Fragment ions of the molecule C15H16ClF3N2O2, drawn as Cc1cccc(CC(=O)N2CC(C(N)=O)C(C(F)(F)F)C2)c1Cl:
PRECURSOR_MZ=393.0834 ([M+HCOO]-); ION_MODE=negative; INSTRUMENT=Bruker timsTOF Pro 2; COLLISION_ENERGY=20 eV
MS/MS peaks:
peak_list = [(112.020,4),(121.041,13),(141.047,13),(161.054,5),(182.037,23),(185.018,19),(287.059,75),(307.064,70),(327.072,100),(347.080,11)]
CCS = 193.7
